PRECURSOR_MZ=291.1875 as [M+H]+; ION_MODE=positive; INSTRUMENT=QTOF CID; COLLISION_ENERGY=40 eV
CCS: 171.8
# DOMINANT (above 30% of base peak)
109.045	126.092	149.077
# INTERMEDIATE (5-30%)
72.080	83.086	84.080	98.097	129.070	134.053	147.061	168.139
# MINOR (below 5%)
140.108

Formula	C17H23FN2O
Smiles	CC1(C)NC(=O)CCC1NC1CC(c2cccc(F)c2)C1
